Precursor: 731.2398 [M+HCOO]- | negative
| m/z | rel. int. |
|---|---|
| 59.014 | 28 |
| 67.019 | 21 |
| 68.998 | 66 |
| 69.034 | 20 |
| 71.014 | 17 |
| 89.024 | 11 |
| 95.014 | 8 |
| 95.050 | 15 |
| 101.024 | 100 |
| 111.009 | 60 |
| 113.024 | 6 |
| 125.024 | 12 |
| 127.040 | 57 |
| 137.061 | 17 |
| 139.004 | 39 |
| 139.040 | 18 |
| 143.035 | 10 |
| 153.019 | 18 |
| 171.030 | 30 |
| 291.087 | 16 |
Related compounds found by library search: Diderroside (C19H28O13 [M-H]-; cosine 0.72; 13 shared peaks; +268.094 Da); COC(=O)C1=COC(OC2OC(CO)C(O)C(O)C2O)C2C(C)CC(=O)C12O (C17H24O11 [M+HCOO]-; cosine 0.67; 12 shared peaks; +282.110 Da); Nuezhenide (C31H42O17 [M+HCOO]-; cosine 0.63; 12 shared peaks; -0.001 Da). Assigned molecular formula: C31H42O17. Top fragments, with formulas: 139.004 C6H3O4-, 127.040 C6H7O3-, 111.009 C5H3O3-, 101.024 C4H5O3-, 68.998 C3HO2-. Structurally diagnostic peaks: 59.014 = acetate or sugar cross-ring ion. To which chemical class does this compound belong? Lipids and lipid-like molecules > Prenol lipids > Terpene glycosides. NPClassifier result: Terpenoids; Monoterpenoids. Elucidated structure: CC=C1C(OC2OC(COC3OC(CO)C(O)C(O)C3O)C(O)C(O)C2O)OC=C(C(=O)OC)C1CC(=O)OCCc1ccc(O)cc1. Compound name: Excelside b. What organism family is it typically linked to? Oleaceae. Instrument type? Orbitrap ID-X. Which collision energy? 60% (normalized).
